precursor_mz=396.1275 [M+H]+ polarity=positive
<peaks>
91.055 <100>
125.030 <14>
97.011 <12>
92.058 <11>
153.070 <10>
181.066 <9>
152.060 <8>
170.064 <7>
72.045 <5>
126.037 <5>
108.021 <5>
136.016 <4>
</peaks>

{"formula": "C22H21NO4S", "smiles": "C1COC(c2ccsc2)CN1C(=O)c1cc(OCc2ccccc2)ccc1O", "instrument": "Bruker timsTOF Pro 2", "collision_energy": "60 eV", "ccs": "194.2"}
